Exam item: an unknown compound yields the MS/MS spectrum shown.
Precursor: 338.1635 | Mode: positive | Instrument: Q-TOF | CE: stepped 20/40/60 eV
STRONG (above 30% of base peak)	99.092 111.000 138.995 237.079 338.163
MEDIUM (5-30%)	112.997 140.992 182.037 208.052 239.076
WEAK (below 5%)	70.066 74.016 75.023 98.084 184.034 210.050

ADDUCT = [M+H]+
FORMULA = C17H24ClN3O2
SMILES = CCC(C)NC(=O)CN1CCN(C(=O)c2cccc(Cl)c2)CC1
NAME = N-(butan-2-yl)-2-[4-(3-chlorobenzoyl)piperazin-1-yl]acetamide
